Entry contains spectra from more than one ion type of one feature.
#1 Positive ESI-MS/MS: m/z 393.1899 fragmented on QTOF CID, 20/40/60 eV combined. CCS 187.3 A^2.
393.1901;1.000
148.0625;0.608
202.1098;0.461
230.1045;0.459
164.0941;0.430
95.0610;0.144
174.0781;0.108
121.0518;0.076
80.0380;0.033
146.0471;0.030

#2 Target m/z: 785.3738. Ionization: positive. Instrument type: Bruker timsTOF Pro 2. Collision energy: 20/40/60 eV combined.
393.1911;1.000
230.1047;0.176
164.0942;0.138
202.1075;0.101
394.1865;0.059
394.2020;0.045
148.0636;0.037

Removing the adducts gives 392.1826 from 393.1899 as [M+H]+; 392.1833 from 785.3738 as [2M+H]+.
1. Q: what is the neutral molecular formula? C18H20N10O
2. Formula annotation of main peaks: from the [M+H]+ precursor, 230.1045 C11H12N5O+; 202.1098 C10H12N5+; 164.0941 C7H10N5+; 148.0625 C6H6N5+; 95.0610 C5H7N2+
3. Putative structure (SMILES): CN(C)c1cnc(-c2noc(C3CCN(c4ccc5nncn5n4)CC3)n2)cn1
